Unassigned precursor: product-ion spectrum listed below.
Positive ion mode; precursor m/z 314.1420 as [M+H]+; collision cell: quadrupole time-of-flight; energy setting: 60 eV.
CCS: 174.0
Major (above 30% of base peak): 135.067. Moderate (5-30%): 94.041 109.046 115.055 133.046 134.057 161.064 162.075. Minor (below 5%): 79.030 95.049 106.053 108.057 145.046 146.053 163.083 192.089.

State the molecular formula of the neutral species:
C16H16FN5O
What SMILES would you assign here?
Cc1nnc2ccc(N3CC(O)CC3c3cccc(F)c3)nn12
State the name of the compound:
5-(3-fluorophenyl)-1-{3-methyl-[1,2,4]triazolo[4,3-b]pyridazin-6-yl}pyrrolidin-3-ol
